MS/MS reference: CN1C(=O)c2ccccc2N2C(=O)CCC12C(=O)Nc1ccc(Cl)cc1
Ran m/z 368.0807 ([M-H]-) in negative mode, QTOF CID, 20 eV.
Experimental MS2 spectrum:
above 30% of base peak: 340.0866 [C18H15ClN3O2-], 368.0812 [C19H15ClN3O3-]
5-30%: 126.0123 [C6H5ClN-], 213.0669 [C12H9N2O2-]
below 5%: 198.0425
CCS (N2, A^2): 183.0
